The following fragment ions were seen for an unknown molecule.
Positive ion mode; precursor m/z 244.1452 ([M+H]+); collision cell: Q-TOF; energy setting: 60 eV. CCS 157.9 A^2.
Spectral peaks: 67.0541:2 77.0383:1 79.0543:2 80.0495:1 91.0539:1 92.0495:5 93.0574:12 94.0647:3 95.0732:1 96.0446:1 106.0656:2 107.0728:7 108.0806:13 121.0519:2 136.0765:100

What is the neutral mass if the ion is [M+H]+? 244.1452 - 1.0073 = 243.1379 Da.
Note: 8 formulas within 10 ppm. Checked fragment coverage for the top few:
C11H18FN3O2 -1.6 ppm, 100%
C6H19ClFN7 +1.9 ppm, 90%
C14H17N3O +3.1 ppm, 100%
C12H22NO2P -3.7 ppm, 100%
Result: C14H17N3O (+3.1 ppm, RDBE 8). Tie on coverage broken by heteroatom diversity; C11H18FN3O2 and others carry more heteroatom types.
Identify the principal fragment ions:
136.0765 C8H10NO+, loss of C6H8N2
108.0806 C7H10N+, loss of C7H8N2O
107.0728 C7H9N+, loss of C7H9N2O
94.0647 C6H8N+, loss of C8H10N2O
93.0574 C6H7N+, loss of C8H11N2O
92.0495 C6H6N+, loss of C8H12N2O
Give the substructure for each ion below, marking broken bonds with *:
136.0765 *C(=O)c1cc(C)n(C)c1C
108.0806 *c1cc(C)n(C)c1C
107.0728 *c1cc(C)n(C)c1C
94.0647 *c1cccc(C)n1
Final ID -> Cc1cccc(NC(=O)c2cc(C)n(C)c2C)n1 | C14H17N3O
